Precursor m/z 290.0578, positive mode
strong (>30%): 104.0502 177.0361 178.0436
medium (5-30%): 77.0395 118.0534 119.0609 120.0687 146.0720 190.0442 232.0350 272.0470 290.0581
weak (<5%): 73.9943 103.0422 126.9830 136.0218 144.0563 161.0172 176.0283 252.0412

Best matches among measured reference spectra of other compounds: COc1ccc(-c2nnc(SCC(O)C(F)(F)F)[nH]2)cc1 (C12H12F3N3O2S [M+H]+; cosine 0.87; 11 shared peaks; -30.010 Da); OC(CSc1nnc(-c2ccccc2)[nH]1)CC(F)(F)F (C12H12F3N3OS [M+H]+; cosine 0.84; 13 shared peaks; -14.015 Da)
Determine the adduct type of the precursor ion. [M+H]+
Best-fit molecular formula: C11H10F3N3OS
Mass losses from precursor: H2O (water) to 272.0470
What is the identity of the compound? 1,1,1-trifluoro-3-[(5-phenyl-4H-1,2,4-triazol-3-yl)sulfanyl]propan-2-ol
SMILES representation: OC(CSc1nnc(-c2ccccc2)[nH]1)C(F)(F)F
Which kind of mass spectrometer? Bruker timsTOF Pro 2
Collision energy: 40 eV
Collision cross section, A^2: 159.6
